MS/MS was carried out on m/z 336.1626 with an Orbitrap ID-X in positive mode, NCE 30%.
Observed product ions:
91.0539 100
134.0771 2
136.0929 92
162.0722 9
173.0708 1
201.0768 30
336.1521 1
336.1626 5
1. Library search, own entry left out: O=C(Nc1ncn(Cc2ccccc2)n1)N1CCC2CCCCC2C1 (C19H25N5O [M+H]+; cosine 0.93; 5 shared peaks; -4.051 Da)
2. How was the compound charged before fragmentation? [M+H]+
3. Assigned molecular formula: C16H19F2N5O
4. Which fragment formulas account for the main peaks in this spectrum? 201.0768 C10H9N4O+; 162.0722 C7H10F2NO+; 136.0929 C6H12F2N+; 91.0539 C7H7+
5. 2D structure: O=C(Nc1cn(Cc2ccccc2)nn1)N1CCCCC1C(F)F
